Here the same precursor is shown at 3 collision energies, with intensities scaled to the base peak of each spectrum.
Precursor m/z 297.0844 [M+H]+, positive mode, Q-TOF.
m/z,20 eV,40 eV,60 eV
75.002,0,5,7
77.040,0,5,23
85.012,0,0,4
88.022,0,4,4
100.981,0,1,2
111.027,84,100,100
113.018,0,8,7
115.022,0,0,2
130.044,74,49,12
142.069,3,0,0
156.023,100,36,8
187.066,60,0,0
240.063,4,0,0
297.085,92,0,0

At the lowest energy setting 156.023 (C5H6N3OS+) is the base peak; at the highest, 111.027 (C6H7S+) is.
fragments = 187.066 C6H11N4OS+, 156.023 C5H6N3OS+, 130.044 C4H8N3S+, 111.027 C6H7S+
formula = C12H16N4OS2
smiles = CCc1nnc(NC(=O)N(C)C(C)c2cccs2)s1
